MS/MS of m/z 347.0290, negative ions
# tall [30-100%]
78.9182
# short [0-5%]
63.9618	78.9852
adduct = [M-H]-
formula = C17H17BrO3
smiles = c1(C(C)C)ccc(OC(C(=O)O)c2ccccc2)c(Br)c1
instrument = Orbitrap ID-X
collision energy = 60% (normalized)
